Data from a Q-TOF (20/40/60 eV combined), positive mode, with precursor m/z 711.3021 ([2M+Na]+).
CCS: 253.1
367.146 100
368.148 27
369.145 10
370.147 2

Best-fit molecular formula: C19H24N2O2S
